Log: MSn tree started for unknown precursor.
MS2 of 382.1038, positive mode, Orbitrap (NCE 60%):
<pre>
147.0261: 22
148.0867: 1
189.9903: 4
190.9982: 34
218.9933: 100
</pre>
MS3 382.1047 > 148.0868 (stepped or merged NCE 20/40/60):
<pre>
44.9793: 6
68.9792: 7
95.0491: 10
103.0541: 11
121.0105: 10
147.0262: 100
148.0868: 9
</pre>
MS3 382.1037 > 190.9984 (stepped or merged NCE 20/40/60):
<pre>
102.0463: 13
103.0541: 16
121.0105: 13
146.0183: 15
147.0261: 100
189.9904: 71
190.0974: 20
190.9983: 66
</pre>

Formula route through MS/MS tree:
C20H20N3OS2+ -(C12H10OS2)-> C8H10N3+
C20H20N3OS2+ -(C10H13N3O)-> C10H7S2+
{"adduct": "[M+H]+", "formula": "C20H19N3OS2", "name": "4,5-dihydrothieno[2,3-e][1]benzothiophen-2-yl[4-(2-pyridyl)piperazino]methanone", "smiles": "O=C(c1cc2c(s1)-c1ccsc1CC2)N1CCN(c2ccccn2)CC1"}
